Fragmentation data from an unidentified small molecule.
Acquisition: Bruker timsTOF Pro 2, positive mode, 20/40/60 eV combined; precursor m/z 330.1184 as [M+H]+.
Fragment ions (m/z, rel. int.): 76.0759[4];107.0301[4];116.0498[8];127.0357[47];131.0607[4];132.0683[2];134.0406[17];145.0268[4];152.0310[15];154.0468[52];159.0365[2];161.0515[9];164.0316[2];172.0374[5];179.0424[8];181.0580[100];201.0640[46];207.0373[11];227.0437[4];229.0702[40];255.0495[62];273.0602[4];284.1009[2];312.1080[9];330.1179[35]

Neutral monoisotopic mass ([M+H]+): 330.1184 - 1.0073 = 329.1111 Da
Elemental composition C13H14F3N5O2 (+3.5 ppm, RDBE 8), picked from 52 formulas within 10 ppm.
Can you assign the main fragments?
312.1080 C13H13F3N5O+, loss of water (H2O)
255.0495 C10H6F3N4O+, loss of C3H9NO
229.0702 C9H8F3N4+, loss of C4H7NO2
145.0268 C7H4F3+, loss of C6H11N5O2
127.0357 C7H5F2+, loss of C6H10FN5O2
76.0759 C3H10NO+, loss of C10H5F3N4O
Substructures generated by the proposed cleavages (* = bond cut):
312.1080 *C(C)CNC(=O)Nc1cn(-c2ccccc2C(F)(F)F)nn1
255.0495 *C(=O)Nc1cn(-c2ccccc2C(F)(F)F)nn1
229.0702 *Nc1cn(-c2ccccc2C(F)(F)F)nn1
145.0268 *c1ccccc1C(F)(F)F
The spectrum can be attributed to 3-[(2R)-2-hydroxypropyl]-1-{1-[2-(trifluoromethyl)phenyl]-1H-1,2,3-triazol-4-yl}urea, C13H14F3N5O2, CC(O)CNC(=O)Nc1cn(-c2ccccc2C(F)(F)F)nn1.
